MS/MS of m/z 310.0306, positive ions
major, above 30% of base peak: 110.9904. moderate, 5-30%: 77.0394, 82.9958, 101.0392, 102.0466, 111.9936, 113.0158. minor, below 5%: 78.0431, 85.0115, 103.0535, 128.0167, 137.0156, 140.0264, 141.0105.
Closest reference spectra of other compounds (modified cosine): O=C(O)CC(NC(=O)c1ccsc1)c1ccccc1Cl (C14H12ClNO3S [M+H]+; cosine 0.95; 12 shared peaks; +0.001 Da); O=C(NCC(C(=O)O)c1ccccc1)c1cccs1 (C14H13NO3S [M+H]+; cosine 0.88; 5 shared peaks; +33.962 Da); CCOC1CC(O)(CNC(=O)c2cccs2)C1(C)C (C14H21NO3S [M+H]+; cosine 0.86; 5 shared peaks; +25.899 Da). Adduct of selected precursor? [M+H]+. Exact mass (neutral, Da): 309.0226. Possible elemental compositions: C8H15F3NO2PS2 (-0.2 ppm), C14H12ClNO3S (+2.2 ppm), C11H11Cl2F2N3O (-4.5 ppm), C10H10F2NO6P (+6.3 ppm), C7H13ClFNO9 (-9.6 ppm); 76 CHNOPSFCl formulas within 10 ppm. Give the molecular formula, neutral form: C14H12ClNO3S. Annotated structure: OC(=O)CC(NC(=O)c1cccs1)c1ccccc1Cl. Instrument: Bruker timsTOF Pro 2. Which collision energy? 60 eV. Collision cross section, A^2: 165.1.
